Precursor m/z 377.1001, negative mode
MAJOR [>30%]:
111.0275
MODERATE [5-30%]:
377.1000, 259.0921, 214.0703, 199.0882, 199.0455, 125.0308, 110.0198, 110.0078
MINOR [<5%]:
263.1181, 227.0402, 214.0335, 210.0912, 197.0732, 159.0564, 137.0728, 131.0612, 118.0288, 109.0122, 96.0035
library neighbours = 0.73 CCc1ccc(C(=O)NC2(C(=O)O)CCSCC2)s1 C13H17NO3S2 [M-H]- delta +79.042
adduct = [M-H]-
neutral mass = 378.1072
candidate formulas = C18H22N2O3S2 (+0.5 ppm), C13H23ClN6OS2 (+2.8 ppm), C15H24Cl2N4OS (+6.8 ppm); 149 CHNOPSFCl formulas within 10 ppm
formula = C18H22N2O3S2
precursor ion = C18H21N2O3S2-
fragments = 125.0308 C6H7NS-, 111.0275 C6H7S-, 110.0198 C6H6S-
smiles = CCc1ccc(S(=O)(=O)Nc2cccc(C)c2C(=O)N2CCCC2)s1
name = 5-ethyl-N-[3-methyl-2-(pyrrolidine-1-carbonyl)phenyl]thiophene-2-sulfonamide
instrument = Bruker timsTOF Pro 2
collision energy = 60 eV
ccs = 189.0
